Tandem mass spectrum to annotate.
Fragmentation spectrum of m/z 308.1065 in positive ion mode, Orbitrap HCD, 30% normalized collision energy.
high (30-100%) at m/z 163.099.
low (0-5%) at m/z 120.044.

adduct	[M+H]+
neutral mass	307.0991
formula	C14H17N3O3S
smiles	CCC1CN(S(=O)(=O)c2cn(C)cn2)c2ccccc2O1
